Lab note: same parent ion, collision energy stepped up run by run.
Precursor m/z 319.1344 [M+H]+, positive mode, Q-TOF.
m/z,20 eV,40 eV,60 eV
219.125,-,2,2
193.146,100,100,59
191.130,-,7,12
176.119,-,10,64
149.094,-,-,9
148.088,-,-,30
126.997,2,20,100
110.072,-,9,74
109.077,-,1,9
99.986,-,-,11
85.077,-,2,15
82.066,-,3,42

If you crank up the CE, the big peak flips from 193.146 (C10H17N4+) to 126.997 (C4H3N2OS+).
1. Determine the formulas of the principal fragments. 193.146 C10H17N4+; 191.130 C10H15N4+; 176.119 C10H14N3+; 148.088 C8H10N3+; 126.997 C4H3N2OS+; 110.072 C5H8N3+; 85.077 C4H9N2+; 82.066 C5H8N+
2. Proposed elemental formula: C14H18N6OS
3. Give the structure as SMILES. O=C(Nc1nccs1)N1CCC(c2nnc3n2CCC3)CC1
